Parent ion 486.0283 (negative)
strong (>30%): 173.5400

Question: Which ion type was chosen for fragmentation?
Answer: [M+Cl]-
Question: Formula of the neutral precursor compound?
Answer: C18H13ClF3N7S
Question: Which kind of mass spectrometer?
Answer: Orbitrap ID-X
Question: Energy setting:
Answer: stepped or merged NCE 15/20/60
